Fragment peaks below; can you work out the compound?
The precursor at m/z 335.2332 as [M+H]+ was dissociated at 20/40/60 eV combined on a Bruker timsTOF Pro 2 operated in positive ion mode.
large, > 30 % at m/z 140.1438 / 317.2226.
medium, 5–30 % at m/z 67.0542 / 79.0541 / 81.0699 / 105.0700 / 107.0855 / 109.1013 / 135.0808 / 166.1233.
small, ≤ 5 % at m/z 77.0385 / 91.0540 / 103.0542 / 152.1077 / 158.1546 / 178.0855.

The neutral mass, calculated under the [M+H]+ assumption, is 335.2332 - 1.0073 = 334.2259 Da.
Candidates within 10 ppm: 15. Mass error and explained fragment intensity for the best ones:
C19H30N2O3 +0.8 ppm, 100%
C12H30N8OS -1.2 ppm, 85%
C14H31ClN6O +3.4 ppm, 77%
C13H31N6O2P +3.9 ppm, 86%
C12H27FN8O2 +5.5 ppm, 86%
Top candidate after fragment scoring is C19H30N2O3 at +0.8 ppm with RDBE 6.
Diagnostic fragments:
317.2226 C19H29N2O2+, loss of water (H2O)
140.1438 C9H18N+, loss of C10H13NO3
135.0808 C9H11O+, loss of C10H20N2O2
109.1013 C8H13+, loss of C11H18N2O3
67.0542 C5H7+, loss of C14H24N2O3
These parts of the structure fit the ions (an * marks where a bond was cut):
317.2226 *C1(CN(C)C(=O)NCCc2ccccc2OC)CCCCCC1
140.1438 *N(C)CC1(*)CCCCCC1
135.0808 *CCc1ccccc1OC
109.1013 *CC1(*)CCCCCC1
The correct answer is 1-[(1-hydroxycycloheptyl)methyl]-3-[2-(2-methoxyphenyl)ethyl]-1-methylurea, C19H30N2O3, SMILES COc1ccccc1CCNC(=O)N(C)CC1(O)CCCCCC1.
